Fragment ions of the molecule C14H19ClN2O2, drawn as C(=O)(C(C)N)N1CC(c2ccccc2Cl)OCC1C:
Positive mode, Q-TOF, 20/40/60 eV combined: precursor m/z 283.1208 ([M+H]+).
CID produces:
91.054 59 C7H7+
118.066 148 C8H8N+
119.073 147 C8H9N+
154.042 271 C8H9ClN+
194.074 28 C11H13ClN+
212.085 999 C11H15ClNO+
283.121 112 C14H20ClN2O2+
Ion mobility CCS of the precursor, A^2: 159.4
